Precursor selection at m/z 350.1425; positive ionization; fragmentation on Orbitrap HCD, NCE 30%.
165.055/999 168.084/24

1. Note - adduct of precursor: [M+H]+
2. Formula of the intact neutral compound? C18H23NO4S
3. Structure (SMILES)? COc1cccc(C(=O)NCCC(CCO)c2cccs2)c1OC
